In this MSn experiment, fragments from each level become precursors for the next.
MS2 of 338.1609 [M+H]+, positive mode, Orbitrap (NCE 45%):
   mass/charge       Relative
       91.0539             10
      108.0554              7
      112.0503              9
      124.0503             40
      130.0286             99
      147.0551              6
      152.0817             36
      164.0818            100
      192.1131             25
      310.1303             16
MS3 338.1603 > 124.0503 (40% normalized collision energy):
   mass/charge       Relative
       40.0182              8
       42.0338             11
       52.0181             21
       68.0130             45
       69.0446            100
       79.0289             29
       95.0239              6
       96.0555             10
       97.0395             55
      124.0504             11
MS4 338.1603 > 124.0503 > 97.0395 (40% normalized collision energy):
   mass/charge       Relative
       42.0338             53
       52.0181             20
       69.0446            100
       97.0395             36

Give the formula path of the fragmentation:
C18H20N5O2+ -(C13H14N2O)-> C5H6N3O+ -(CHN)-> C4H5N2O+
Question: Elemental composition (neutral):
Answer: C18H19N5O2
Question: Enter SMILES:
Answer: CCOc1nccnc1N1CCC(NC(=O)c2ccc(C#N)cc2)C1
Question: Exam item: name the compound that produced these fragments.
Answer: 4-CYANO-N-[1-(3-ETHOXYPYRAZIN-2-YL)PYRROLIDIN-3-YL]BENZAMIDE
